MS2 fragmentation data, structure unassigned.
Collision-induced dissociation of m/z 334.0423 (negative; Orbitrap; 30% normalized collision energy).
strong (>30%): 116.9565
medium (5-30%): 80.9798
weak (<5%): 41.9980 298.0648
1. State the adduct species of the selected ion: [M-H]-
2. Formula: C15H14ClN3O2S
3. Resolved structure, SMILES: Cn1cc(-c2ccco2)nc1CCNC(=O)c1ccc(Cl)s1
